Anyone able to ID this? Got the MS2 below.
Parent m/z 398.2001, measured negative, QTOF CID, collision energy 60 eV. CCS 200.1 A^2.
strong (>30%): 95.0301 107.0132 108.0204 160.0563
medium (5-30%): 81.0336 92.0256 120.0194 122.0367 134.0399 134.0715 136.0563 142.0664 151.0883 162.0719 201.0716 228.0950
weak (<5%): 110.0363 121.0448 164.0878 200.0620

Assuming [M-H]-, what neutral mass results? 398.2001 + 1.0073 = 399.2074 Da.
Formula: C21H26FN5O2, +0.8 ppm, RDBE 11 (one of 61 candidates at 10 ppm).
Breaking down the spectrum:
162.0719 C10H9FN-, loss of C11H16N4O2
160.0563 C10H7FN-, loss of C11H18N4O2
136.0563 C8H7FN-, loss of C13H18N4O2
134.0715 C7H8N3-, loss of C14H17FN2O2
134.0399 C8H5FN-, loss of C13H20N4O2
120.0194 C5H2N3O-, loss of C16H23FN2O
108.0204 C4H2N3O-, loss of C17H23FN2O
95.0301 C6H4F-, loss of C15H21N5O2
81.0336 C5H5O-, loss of C16H20FN5O
These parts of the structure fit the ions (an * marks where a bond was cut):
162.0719 *N1CCCC1c1ccc(F)cc1
108.0204 *C(=O)Nc1cnn(*)c1
95.0301 *c1ccc(F)cc1
Hit: N-{1-[(cyclopentylcarbamoyl)methyl]-1H-pyrazol-4-yl}-2-(4-fluorophenyl)pyrrolidine-1-carboxamide, C21H26FN5O2, O=C(Cn1cc(NC(=O)N2CCCC2c2ccc(F)cc2)cn1)NC1CCCC1
Remember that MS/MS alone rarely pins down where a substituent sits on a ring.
